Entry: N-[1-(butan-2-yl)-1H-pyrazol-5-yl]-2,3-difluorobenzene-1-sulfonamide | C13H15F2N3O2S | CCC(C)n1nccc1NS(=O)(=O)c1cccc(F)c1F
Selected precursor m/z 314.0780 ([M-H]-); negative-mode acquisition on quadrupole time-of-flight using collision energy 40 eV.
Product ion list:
237.002(100)
113.021(85)
238.009(84)
294.073(49)
133.033(39)
250.010(37)
173.040(35)
191.993(30)
108.057(27)
176.983(14)
149.029(14)
129.016(13)
82.041(9)
137.096(9)
159.037(9)
122.072(7)
93.015(7)
264.024(7)
194.054(6)
177.028(4)
